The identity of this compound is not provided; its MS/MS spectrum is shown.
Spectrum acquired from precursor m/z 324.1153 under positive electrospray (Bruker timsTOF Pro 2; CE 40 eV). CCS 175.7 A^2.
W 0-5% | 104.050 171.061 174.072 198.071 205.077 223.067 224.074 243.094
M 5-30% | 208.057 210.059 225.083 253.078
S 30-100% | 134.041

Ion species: [M+H-NH3]+
To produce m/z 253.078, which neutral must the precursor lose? C3H5NO
Neutral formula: C18H17FN4O2
Please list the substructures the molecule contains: amide; aniline nitrogen; nitrile; benzene ring; aryl fluoride
Molecular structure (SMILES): CN(CC(N)=O)C(=O)c1cccc(NCc2ccc(F)c(C#N)c2)c1
